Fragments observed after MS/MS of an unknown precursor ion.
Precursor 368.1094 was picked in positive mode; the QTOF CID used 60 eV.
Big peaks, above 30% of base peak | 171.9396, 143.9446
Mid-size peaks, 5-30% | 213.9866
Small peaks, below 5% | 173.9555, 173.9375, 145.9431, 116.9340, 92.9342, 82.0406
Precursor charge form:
[M+H]+
Suggest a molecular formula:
C15H22BrN5O
Top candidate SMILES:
CC(C)(C)n1ncnc1CNC(=O)c1cc(Br)cn1C(C)C
